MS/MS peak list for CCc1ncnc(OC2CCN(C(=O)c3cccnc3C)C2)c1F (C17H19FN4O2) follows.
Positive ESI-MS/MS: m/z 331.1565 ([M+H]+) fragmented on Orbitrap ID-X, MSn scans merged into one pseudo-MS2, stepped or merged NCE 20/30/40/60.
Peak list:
strong (>30%): 65.0385 92.0493 110.0599 120.0441 189.1021
medium (5-30%): 331.1558 143.0613
weak (<5%): 71.0291 66.0337 122.0598 68.0493 125.0507
